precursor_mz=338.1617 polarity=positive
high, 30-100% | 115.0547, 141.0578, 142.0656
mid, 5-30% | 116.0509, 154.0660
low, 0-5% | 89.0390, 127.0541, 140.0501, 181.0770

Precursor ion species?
[M+H]+
Elemental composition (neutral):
C18H19N5O2
RDBE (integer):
12
Identify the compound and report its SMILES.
COC1CCN(C(=O)c2cn(Cc3ccc4ncccc4c3)nn2)C1
Which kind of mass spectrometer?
Bruker timsTOF Pro 2
Energy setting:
60 eV
CCS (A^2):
183.4
